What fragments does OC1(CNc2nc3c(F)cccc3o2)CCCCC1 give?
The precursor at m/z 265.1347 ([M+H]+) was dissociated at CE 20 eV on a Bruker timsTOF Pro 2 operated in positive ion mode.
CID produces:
95.0858	27
112.1123	97
128.0506	13
171.0565	5
183.0568	4
265.1352	100
CCS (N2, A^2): 160.1
